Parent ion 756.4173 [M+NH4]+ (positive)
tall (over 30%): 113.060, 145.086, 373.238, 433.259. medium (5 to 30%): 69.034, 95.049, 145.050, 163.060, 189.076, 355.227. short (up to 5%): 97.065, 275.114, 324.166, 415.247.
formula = C38H58O14
fragments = 433.259 C25H37O6+, 145.086 C7H13O3+, 113.060 C6H9O2+
class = Lipids and lipid-like molecules > Steroids and steroid derivatives > Steroid lactones
smiles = COC1CC(OC2CCC3(C)C(CCC4C3CCC3(C)C(C5=CC(=O)OC5)C(OC(C)=O)CC43O)C2)OC(C)C1OC1OC(CO)C(O)C(O)C1O
name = Urechitoxin
main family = Apocynaceae
instrument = Orbitrap ID-X
collision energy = NCE 15
